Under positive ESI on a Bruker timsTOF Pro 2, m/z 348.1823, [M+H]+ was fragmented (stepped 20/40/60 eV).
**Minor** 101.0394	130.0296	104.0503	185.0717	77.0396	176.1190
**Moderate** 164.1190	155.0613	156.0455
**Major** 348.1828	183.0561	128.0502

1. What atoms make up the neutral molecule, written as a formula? C20H21N5O
2. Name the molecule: 5-[3-(3-methyl-1H-pyrazol-5-yl)piperidine-1-carbonyl]-4-phenylpyrimidine
3. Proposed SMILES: Cc1cc(C2CCCN(C(=O)c3cncnc3-c3ccccc3)C2)[nH]n1
